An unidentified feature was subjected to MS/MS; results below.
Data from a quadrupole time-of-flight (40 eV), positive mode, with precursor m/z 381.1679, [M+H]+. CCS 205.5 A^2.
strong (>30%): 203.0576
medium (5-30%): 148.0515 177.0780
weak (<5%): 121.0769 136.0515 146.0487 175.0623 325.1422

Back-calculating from [M+H]+, 381.1679 - 1.0073 yields a neutral mass of 380.1606 Da.
100 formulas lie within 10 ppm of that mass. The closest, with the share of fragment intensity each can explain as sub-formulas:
C16H21FN6O4 -0.5 ppm, 100%
C17H25N4O4P -1.9 ppm, 100%
C18H25ClN4O3 -2.4 ppm, 100%
C19H20N6O3 +2.5 ppm, 100%
Candidate C19H20N6O3 preferred (+2.5 ppm, RDBE 13); candidates such as C16H21FN6O4 achieve the same coverage only with more heteroatom kinds.
The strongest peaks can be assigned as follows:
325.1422 C16H17N6O2+, loss of C3H4O
203.0576 C9H7N4O2+, loss of C10H14N2O
177.0780 C8H9N4O+, loss of C11H12N2O2
Fragment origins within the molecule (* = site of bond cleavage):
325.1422 *Nc1ccc(NC(=O)c2cnn(-c3ccc(=O)[nH]n3)c2C)cc1C
203.0576 *C(=O)c1cnn(-c2ccc(=O)[nH]n2)c1C
177.0780 *c1cnn(-c2ccc(=O)[nH]n2)c1C
It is 5-methyl-N-(3-methyl-4-propanamidophenyl)-1-(6-oxo-1,6-dihydropyridazin-3-yl)-1H-pyrazole-4-carboxamide, C19H20N6O3; SMILES string CCC(=O)Nc1ccc(NC(=O)c2cnn(-c3ccc(=O)[nH]n3)c2C)cc1C.
